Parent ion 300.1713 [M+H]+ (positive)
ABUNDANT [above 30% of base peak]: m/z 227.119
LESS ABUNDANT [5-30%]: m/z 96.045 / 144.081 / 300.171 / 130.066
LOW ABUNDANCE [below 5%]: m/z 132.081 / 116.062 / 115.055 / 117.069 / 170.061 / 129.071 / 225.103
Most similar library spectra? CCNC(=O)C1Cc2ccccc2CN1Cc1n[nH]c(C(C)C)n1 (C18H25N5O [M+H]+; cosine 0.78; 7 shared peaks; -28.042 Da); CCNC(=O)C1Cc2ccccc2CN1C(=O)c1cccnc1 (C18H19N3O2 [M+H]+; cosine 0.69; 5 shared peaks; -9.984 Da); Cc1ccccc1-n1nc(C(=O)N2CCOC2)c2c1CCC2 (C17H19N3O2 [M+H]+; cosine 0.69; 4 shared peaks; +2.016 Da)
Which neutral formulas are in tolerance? C10H21N9S (-0.1 ppm), C17H21N3O2 (+2.2 ppm), C14H25ClF3N (+4.2 ppm), C13H27ClFNO3 (-7.8 ppm), C11H26ClN3O4 (+9.5 ppm); 22 CHNOPSFCl formulas within 10 ppm
Neutral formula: C17H21N3O2
Exercise: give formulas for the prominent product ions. 227.119 C14H15N2O+; 144.081 C10H10N+; 130.066 C9H8N+; 96.045 C5H6NO+
Elucidated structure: CCNC(=O)C1Cc2ccccc2CN1Cc1cc(C)no1
Compound: (3R)-N-ethyl-2-[(3-methyl-1,2-oxazol-5-yl)methyl]-1,2,3,4-tetrahydroisoquinoline-3-carboxamide
Instrument: Bruker timsTOF Pro 2
CE: stepped 20/40/60 eV
CCS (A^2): 170.4
